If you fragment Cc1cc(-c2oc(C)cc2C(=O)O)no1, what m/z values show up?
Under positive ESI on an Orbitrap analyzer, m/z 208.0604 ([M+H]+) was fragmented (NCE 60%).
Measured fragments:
#;mass/charge;Relative intensity
1;43.0177;100
2;128.0338;52
3;79.0175;42
4;52.0305;33
5;78.0334;20
6;53.0383;19
7;51.0227;19
8;65.0382;19
